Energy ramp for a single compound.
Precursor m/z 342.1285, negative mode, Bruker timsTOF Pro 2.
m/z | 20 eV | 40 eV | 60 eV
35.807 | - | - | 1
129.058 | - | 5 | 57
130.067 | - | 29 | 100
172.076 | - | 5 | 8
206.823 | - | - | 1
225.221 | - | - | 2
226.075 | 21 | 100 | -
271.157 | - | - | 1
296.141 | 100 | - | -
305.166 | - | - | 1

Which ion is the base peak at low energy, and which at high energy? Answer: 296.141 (C17H18N3O2-) and 130.067 (C9H8N-), respectively.
Adduct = [M-H]-
Formula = C18H21N3O2S
Smiles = c1c(C(=O)N2CSCC2C(=O)N2CCCC2)[nH]c2cc(C)ccc12
